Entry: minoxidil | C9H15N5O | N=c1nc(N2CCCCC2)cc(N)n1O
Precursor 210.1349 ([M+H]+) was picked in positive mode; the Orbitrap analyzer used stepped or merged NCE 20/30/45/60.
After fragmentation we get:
56.049 5
68.037 8
81.044 10
83.047 14
84.080 47
110.058 36
122.071 10
125.069 4
137.082 18
147.066 10
150.077 14
164.093 83
178.109 5
192.125 10
193.132 89
210.135 100
